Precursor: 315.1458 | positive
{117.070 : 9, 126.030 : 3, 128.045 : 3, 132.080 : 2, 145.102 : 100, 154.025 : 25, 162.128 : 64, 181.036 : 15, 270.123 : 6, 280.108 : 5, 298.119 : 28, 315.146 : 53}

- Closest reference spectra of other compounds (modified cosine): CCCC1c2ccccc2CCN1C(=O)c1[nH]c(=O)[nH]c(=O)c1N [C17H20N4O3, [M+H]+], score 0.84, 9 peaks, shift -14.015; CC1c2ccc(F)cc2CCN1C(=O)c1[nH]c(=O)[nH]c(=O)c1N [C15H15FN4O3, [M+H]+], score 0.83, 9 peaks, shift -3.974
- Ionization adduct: [M+H]+
- Elemental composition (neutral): C16H18N4O3
- How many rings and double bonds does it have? 10
- In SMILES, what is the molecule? CCC1c2ccccc2CCN1C(=O)c1[nH]c(=O)[nH]c(=O)c1N
- MS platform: Bruker timsTOF Pro 2
- Collision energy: 20 eV
- Collision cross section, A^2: 171.7
